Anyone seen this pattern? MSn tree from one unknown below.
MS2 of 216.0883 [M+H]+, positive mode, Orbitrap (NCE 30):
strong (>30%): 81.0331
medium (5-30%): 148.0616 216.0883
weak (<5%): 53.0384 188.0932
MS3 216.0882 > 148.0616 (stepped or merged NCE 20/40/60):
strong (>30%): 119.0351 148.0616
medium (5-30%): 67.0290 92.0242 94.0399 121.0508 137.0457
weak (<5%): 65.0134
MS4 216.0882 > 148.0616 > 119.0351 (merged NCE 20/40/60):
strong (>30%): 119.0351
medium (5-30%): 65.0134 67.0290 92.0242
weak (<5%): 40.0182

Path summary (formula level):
C10H10N5O+ -(C4H4O)-> C6H6N5+ -(CH3N)-> C5H3N4+
Identify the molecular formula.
C10H9N5O
Identify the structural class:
Imidazopyrimidines / Purines and purine derivatives
Where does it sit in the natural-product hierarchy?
Alkaloids / Pseudoalkaloids / Purine alkaloids
Best-matching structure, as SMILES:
c1coc(CNc2ncnc3nc[nH]c23)c1
What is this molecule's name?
kinetin
Reported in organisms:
Oryza sativa, Cocos nucifera
